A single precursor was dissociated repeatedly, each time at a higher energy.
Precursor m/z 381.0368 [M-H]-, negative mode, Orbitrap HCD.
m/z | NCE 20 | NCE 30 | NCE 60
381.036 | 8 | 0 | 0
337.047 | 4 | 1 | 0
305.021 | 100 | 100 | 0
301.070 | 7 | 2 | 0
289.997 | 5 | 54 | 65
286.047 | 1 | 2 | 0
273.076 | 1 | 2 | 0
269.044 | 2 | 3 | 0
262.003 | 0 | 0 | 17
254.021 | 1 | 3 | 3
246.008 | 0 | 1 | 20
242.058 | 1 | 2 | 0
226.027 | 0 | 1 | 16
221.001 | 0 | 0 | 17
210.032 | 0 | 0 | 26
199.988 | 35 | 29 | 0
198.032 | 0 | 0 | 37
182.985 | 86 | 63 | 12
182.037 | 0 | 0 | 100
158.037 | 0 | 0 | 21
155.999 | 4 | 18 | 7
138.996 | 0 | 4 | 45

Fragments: 305.021 C15H10ClO5-, 289.997 C14H7ClO5-, 262.003 C13H7ClO4-, 246.008 C13H7ClO3-, 199.988 C8H5ClO4-, 182.985 C8H4ClO3-, 155.999 C7H5ClO2-, 138.996 C7H4ClO-
Formula: C17H15ClO8
Smiles: COC(=O)c1cc(O)cc(OC)c1Oc1c(Cl)c(C)cc(O)c1C(=O)O
